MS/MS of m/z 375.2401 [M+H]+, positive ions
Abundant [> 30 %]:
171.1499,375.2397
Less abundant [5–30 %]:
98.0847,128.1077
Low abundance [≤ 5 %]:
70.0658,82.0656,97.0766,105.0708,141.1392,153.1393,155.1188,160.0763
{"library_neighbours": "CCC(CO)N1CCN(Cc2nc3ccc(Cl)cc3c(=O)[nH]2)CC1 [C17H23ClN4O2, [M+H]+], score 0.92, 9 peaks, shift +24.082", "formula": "C20H30N4O3", "precursor_ion": "C20H31N4O3+", "fragments": "171.1499 C9H19N2O+, 128.1077 C7H14NO+, 98.0847 C5H10N2+", "rdbe": "8", "smiles": "CCC(CO)N1CCN(Cc2nc(COc3cc(C)cc(C)c3)no2)CC1", "instrument": "Bruker timsTOF Pro 2", "collision_energy": "stepped 20/40/60 eV", "ccs": "185.0"}
